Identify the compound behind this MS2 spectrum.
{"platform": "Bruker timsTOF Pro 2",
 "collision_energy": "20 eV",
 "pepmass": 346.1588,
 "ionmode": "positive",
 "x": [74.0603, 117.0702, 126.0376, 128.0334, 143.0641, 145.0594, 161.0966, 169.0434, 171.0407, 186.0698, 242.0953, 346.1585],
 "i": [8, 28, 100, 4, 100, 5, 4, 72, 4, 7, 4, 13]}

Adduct [M+H]+ -> M = 346.1588 - 1.0073 = 345.1515 Da
Formula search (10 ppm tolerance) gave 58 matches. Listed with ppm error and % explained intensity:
C9H25FN7O2PS +0.9 ppm, 70%
C18H23N3O2S +1.2 ppm, 95%
C15H24FN3O3S -2.1 ppm, 95%
C13H24ClN7S +3.7 ppm, 70%
C11H20FN9OS +5.7 ppm, 96%
Candidate C18H23N3O2S preferred (+1.2 ppm, RDBE 9); candidates such as C11H20FN9OS achieve the same coverage only with more heteroatom kinds.
Proposed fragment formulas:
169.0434 C7H9N2OS+, loss of C11H15NO
143.0641 C6H11N2S+, loss of C12H13NO2
126.0376 C6H8NS+, loss of C12H16N2O2
117.0702 C9H9+, loss of C9H15N3O2S
74.0603 C3H8NO+, loss of C15H16N2OS
Here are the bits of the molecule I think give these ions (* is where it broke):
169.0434 *C(=O)NC(C)c1nc(C)cs1
143.0641 *NC(C)c1nc(C)cs1
126.0376 *C(C)c1nc(C)cs1
74.0603 *C(=O)NC(*)C
All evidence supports C18H23N3O2S with the connectivity O=C(NC1CCOC(c2ccccc2)C1)NC(C)c1nc(C)cs1.
